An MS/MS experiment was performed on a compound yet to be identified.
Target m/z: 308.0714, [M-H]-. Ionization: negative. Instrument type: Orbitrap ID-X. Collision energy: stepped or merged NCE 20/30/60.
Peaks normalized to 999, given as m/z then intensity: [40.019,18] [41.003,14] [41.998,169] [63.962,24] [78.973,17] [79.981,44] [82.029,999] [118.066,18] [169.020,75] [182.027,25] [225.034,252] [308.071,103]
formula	C13H15N3O4S
groups	amide; sulfonamide; benzene ring
smiles	n1oc(C)cc1C(=O)NCCc1ccc(S(N)(=O)=O)cc1
